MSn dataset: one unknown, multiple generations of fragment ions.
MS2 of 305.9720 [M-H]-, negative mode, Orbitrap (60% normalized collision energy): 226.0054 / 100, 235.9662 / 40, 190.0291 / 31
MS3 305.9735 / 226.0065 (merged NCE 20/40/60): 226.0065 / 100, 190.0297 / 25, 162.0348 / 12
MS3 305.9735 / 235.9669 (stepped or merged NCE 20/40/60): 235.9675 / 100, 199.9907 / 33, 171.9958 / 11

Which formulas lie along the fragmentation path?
C14H6Cl2NO3-, minus CHClO2 gives C13H5ClNO-
{"formula": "C14H7Cl2NO3", "smiles": "c1(-c2ccc(C(=O)O)cc2)nc2cc(Cl)cc(Cl)c2o1"}
